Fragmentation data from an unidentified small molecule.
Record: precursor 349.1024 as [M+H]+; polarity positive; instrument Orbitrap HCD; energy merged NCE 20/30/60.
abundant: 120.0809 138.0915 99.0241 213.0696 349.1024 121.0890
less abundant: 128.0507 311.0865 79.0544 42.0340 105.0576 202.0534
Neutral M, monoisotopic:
348.0955
Formula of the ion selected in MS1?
C14H19F2N2O4S+
Which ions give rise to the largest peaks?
213.0696 C9H13N2O2S+; 128.0507 C6H7FNO+; 121.0890 C8H11N+; 120.0809 C8H10N+; 99.0241 C5H4FO+
Suggest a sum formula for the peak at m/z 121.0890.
C8H11N+
What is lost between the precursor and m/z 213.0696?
C5H6F2O2
Deduce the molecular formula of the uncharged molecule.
C14H18F2N2O4S
Unsaturation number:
6
Q: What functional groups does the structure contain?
carboxylic acid, aniline nitrogen, sulfonamide, benzene ring, piperidine
Structural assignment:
CN(C)c1cccc(S(=O)(=O)N2CCC(F)(F)C(C(=O)O)C2)c1
